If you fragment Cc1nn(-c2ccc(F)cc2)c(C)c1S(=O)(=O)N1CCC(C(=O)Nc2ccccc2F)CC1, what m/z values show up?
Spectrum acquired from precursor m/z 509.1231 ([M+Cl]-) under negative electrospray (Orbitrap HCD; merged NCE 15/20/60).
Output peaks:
m [5 to 30%]:
110.0406 [C6H5FN-] 173.0348 253.0444 509.1227
s [over 30%]:
189.0824 268.0548 473.1456 [C23H23F2N4O3S-]
